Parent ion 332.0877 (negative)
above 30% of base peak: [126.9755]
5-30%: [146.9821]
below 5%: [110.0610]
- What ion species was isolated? [M-H]-
- So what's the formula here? C15H18ClF2NO3
- Major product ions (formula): 146.9821 C6H2ClF2-, 126.9755 C6HClF-
- Substructure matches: amide, alcohol, benzene ring, aryl fluoride, aryl chloride
- Structural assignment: O=C(NC(CCO)C1CCOCC1)c1cc(F)c(Cl)cc1F
- Instrument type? Bruker timsTOF Pro 2
- Energy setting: 60 eV
- CCS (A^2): 173.9
